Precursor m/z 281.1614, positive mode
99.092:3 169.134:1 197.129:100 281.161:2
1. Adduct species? [M+H]+
2. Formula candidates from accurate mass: C13H20N4O3 (+2.1 ppm), C11H22F2N4S (+2.9 ppm), C13H28O2S2 (+3.8 ppm), C11H25N2O4P (-3.8 ppm), C8H21ClN8O (+5.1 ppm); 12 CHNOPSFCl formulas within 10 ppm
3. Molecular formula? C13H20N4O3
4. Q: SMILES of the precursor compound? Cc1noc(CN2CCN(C(=O)C3CCCO3)CC2)n1
5. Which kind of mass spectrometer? Bruker timsTOF Pro 2
6. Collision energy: 20 eV
7. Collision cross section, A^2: 167.5
